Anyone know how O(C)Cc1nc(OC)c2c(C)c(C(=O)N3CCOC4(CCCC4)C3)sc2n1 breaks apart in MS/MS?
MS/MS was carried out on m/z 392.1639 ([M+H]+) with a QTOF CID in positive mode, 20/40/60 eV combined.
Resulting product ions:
strong, 30-100%: 193.0440 [C9H9N2OS+]	360.1384 [C18H22N3O3S+]	392.1643 [C19H26N3O4S+] | medium, 5-30%: 152.0173	163.0336 [C8H7N2S+]	177.0129 [C8H5N2OS+]	206.0513 [C10H10N2OS+]	220.0330	248.0861 [C12H14N3OS+]	261.0577 | weak, 0-5%: 205.0431 [C10H9N2OS+]	246.0705 [C12H12N3OS+]
